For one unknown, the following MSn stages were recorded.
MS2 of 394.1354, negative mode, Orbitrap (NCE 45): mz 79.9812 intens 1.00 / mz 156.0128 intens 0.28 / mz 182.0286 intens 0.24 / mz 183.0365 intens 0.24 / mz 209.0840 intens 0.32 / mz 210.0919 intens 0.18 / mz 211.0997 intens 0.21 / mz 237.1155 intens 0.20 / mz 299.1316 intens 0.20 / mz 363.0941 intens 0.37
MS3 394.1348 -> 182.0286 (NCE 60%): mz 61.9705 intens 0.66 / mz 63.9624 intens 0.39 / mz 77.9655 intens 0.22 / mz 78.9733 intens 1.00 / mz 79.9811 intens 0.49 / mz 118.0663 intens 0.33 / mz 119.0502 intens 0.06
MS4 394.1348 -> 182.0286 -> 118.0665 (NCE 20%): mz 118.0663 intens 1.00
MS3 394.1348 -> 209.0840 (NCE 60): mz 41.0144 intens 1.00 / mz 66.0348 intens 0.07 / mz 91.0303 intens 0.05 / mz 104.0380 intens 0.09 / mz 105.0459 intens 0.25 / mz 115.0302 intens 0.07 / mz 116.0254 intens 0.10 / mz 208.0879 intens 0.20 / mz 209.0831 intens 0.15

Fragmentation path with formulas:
C20H20N5O2S- -(C12H12N4)-> C8H8NO2S- -(O2S)-> C8H8N-
C20H20N5O2S- -(C8H11NO2S)-> C12H9N4-
Q: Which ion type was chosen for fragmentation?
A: [M-H]-
Q: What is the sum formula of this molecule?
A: C20H21N5O2S
Q: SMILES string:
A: n1c(-c2cccnc2)nc2c(c1NC(C)c1cccc(S(N)(=O)=O)c1)CCC2
